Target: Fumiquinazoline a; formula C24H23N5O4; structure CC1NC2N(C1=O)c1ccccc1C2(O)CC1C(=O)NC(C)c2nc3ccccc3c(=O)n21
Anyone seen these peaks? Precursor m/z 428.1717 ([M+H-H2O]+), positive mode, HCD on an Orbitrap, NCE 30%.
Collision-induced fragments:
<peaks>
130.065, 92 (C9H8N+)
171.092, 212 (C11H11N2+)
199.087, 1000 (C12H11N2O+)
230.093, 292 (C12H12N3O2+)
</peaks>
